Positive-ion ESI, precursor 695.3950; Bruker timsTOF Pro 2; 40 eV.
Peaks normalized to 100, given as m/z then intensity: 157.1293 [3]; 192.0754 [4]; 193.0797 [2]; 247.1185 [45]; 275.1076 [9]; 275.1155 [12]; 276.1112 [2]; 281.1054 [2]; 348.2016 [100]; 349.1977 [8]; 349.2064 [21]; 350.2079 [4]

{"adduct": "[2M+H]+", "neutral_mass": "347.1933", "precursor_ion": "C30H49F6N10O2+", "formula": "C15H24F3N5O", "rdbe": "5", "groups": "amide, secondary amine, trifluoromethyl", "smiles": "CC(NCc1nnc2n1CC(C(F)(F)F)CC2)C(=O)NC(C)(C)C"}
